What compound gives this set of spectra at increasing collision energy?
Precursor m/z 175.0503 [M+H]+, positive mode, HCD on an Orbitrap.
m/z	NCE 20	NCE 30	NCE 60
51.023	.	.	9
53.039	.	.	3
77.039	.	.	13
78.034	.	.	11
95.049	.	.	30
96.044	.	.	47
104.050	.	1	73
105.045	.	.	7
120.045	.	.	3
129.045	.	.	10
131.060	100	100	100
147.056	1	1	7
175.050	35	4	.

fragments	131.060 C8H7N2+
formula	C9H6N2O2
smiles	n1c(C(=O)O)ccc2ccncc12
name	1,7-NAPHTHYRIDINE-2-CARBOXYLIC ACID
